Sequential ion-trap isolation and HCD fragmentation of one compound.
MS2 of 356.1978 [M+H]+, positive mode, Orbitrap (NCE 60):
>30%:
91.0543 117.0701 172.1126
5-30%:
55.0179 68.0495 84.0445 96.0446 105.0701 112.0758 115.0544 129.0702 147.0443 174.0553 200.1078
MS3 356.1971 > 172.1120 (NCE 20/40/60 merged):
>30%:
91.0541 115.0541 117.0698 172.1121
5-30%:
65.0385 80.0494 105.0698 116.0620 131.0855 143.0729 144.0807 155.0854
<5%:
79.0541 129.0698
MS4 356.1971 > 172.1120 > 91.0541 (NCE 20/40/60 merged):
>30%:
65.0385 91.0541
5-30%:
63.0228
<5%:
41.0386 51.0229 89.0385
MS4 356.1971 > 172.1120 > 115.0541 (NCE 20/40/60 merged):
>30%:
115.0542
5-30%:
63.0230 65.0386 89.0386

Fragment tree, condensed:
C20H26N3O3+ -(C8H12N2O3)-> C12H14N+ -(C5H7N)-> C7H7+
C20H26N3O3+ -(C8H12N2O3)-> C12H14N+ -(C3H7N)-> C9H7+
formula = C20H25N3O3
smiles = CC1(C(=O)NC2CC(=O)N(C3CC3c3ccccc3)C2)CCC(=O)NC1
